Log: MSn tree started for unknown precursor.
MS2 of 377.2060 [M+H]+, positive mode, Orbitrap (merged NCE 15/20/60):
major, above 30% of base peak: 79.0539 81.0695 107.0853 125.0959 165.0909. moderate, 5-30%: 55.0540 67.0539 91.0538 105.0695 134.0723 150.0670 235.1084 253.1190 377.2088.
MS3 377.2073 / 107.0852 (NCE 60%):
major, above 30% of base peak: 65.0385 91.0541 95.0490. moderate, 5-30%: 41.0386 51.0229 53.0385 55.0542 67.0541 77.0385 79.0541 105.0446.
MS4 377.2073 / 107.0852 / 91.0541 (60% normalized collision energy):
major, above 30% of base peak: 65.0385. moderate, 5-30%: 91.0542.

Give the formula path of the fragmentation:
C20H29N2O5+, minus C12H18N2O5 gives C8H11+, minus CH4 gives C7H7+
FORMULA	C20H28N2O5
SMILES	COc1ccc(CCNC(=O)C(=O)NC2CC3(COC(C)C3)C2)cc1OC
